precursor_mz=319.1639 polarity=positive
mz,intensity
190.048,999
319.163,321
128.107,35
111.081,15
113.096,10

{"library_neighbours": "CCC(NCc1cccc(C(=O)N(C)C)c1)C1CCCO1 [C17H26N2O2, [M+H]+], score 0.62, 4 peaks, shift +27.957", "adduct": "[M+H]+", "candidate_formulas": "C15H21F3N2O2 (+3.5 ppm), C9H24ClFN6O3 (-5.1 ppm), C10H22N8O2S (-6.3 ppm); 34 CHNOPSFCl formulas within 10 ppm", "formula": "C15H21F3N2O2", "precursor_ion": "C15H22F3N2O2+", "fragments": "190.048 C8H7F3NO+, 128.107 C7H14NO+", "groups": "secondary amine, pyridine, trifluoromethyl", "smiles": "CC(NCc1ccc(OCC(F)(F)F)nc1)C1CCCCO1", "name": "[1-(oxan-2-yl)ethyl]({[6-(2,2,2-trifluoroethoxy)pyridin-3-yl]methyl})amine", "instrument": "Bruker timsTOF Pro 2", "collision_energy": "20 eV", "ccs": "178.2"}
